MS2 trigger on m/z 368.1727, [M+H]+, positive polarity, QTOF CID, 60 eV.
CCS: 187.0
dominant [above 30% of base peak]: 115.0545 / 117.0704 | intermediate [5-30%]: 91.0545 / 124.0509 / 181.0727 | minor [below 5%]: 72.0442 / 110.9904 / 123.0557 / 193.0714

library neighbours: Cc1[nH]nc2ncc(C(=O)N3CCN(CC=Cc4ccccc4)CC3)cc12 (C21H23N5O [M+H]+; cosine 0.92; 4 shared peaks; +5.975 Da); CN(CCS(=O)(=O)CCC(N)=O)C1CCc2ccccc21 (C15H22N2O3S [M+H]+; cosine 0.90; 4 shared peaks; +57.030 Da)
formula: C19H21N5O3
groups: amide, benzene ring, imidazole, pyrimidine
name: N-(2,3-dihydro-1H-inden-1-yl)-3-(1,3-dimethyl-2,6-dioxo-2,3,6,7-tetrahydro-1H-purin-7-yl)propanamide
smiles: C(CC(=O)NC1CCc2ccccc21)n1cnc2c1c(=O)n(C)c(=O)n2C
